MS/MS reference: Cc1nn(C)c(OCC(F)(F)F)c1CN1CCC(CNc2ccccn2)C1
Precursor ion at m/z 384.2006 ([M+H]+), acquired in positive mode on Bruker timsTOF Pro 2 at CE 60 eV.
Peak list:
124.064:100 123.056:78[C6H7N2O+] 207.075:33[C8H10F3N2O+] 95.061:23[C5H7N2+] 96.044:7[C5H6NO+] 81.045:3[C4H5N2+]
